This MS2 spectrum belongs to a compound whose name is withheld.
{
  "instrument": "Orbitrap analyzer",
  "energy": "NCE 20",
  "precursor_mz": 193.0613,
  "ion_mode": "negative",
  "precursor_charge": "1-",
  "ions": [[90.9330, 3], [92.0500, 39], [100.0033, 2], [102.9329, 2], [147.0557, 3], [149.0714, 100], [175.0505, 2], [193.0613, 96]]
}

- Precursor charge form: [M-H]-
- Neutral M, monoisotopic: 194.0691
- State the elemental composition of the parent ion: C9H9N2O3-
- Give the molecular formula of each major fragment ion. 149.0714 C8H9N2O-, 92.0500 C6H6N-
- Fragment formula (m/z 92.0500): C6H6N-
- What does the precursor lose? CO2 (carbon dioxide) to 149.0714
- Top-ranked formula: C9H10N2O3
- What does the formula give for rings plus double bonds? 6
- Compound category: Benzoic acids and derivatives
- Identify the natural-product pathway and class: Amino acids and Peptides / Small peptides
- Groups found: carboxylic acid; amide; aniline nitrogen; benzene ring
- Structure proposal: Nc1ccc(C(=O)NCC(=O)O)cc1
- Can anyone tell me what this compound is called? 4-Aminohippuric acid
- Which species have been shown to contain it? Daphnia magna
